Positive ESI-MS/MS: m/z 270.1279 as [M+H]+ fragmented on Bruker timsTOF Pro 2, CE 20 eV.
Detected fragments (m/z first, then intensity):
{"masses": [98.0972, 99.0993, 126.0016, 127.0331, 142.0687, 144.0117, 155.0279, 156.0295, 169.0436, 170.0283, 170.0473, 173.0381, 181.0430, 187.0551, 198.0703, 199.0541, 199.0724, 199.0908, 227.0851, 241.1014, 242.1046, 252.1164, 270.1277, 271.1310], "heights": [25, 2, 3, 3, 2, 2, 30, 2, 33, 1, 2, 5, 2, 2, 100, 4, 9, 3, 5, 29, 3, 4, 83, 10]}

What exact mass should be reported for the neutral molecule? 269.1198
Formula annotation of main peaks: 252.1164 C12H18N3OS+, 241.1014 C11H17N2O2S+, 227.0851 C10H15N2O2S+, 199.0541 C8H11N2O2S+, 198.0703 C8H12N3OS+, 169.0436 C7H9N2OS+, 155.0279 C6H7N2OS+, 98.0972 C6H12N+
Neutral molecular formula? C12H19N3O2S
So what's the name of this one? 2-[4-(2,2-dimethylmorpholine-4-carbonyl)-1,3-thiazol-2-yl]ethan-1-amine
Best-matching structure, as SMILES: CC1(C)CN(C(=O)c2csc(CCN)n2)CCO1
